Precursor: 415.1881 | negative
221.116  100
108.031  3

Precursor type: [M-H]-
Which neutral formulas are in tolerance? C15H28N8O4S (-0.1 ppm), C10H26ClF5N10 (+0.8 ppm), C23H24N6O2 (-1.7 ppm), C20H30F6S (-4.5 ppm); 64 CHNOPSFCl formulas within 5 ppm
Formula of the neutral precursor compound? C23H24N6O2
Key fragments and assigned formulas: 221.116 C9H13N6O-
Annotation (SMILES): CC(C)CC(NC(=O)Cc1ccc(-c2ccccc2)cc1)c1nc(-c2ncn[nH]2)no1
Instrument: Orbitrap ID-X
CE: NCE 20
